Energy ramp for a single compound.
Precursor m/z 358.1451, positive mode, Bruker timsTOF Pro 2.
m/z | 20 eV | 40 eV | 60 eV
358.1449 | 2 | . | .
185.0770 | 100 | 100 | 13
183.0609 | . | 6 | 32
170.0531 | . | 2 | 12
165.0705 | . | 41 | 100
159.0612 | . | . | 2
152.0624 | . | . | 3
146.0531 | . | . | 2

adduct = [M+H]+
fragments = 185.0770 C13H10F+; 183.0609 C13H8F+
formula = C20H20FNO4
smiles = CC1CC(C(=O)NC(c2ccccc2)c2ccc(F)cc2)OC1C(=O)O
